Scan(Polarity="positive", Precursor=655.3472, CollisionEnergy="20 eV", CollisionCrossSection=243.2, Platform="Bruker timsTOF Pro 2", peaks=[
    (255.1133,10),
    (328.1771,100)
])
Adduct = [2M+H]+
Formula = C17H21N5O2
Rdbe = 10
Name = N,N-dimethyl-1-[1-(4-methylphenyl)-2-oxopiperidin-3-yl]-1H-1,2,3-triazole-4-carboxamide
Smiles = Cc1ccc(N2CCCC(n3cc(C(=O)N(C)C)nn3)C2=O)cc1
